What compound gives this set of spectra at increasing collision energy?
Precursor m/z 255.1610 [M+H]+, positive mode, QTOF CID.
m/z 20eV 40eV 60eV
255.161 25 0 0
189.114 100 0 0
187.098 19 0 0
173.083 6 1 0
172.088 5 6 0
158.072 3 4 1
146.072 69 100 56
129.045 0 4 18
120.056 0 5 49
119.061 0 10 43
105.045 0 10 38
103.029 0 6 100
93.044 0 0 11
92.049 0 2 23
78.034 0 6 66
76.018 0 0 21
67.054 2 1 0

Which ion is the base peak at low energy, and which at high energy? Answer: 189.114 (C10H13N4+) and 103.029 (C6H3N2+), respectively.
Question: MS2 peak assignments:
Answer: 189.114 C10H13N4+; 187.098 C10H11N4+; 146.072 C8H8N3+; 129.045 C8H5N2+; 120.056 C6H6N3+; 119.061 C7H7N2+; 105.045 C6H5N2+; 103.029 C6H3N2+
Question: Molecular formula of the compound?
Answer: C15H18N4
Question: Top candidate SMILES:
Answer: C#CC(C)(C)N1CCN(c2ncccc2C#N)CC1
